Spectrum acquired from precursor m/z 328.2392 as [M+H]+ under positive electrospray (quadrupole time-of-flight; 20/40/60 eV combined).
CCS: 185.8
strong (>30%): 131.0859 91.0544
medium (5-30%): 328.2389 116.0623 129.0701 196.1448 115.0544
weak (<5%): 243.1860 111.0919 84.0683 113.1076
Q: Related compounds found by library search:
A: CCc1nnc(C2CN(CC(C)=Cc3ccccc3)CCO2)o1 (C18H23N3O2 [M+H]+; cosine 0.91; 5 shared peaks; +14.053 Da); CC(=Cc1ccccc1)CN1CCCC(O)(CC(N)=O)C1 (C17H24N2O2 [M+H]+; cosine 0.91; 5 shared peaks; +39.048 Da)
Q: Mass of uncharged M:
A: 327.2311
Q: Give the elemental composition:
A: C20H29N3O
Q: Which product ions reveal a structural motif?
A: 91.0544 = benzyl/tropylium
Q: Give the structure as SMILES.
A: c1ccc(C=C(C)CN2CCN(C(C)C(=O)NC3CC3)CC2)cc1
Q: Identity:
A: N-cyclopropyl-2-[4-(2-methyl-3-phenylprop-2-en-1-yl)piperazin-1-yl]propanamide
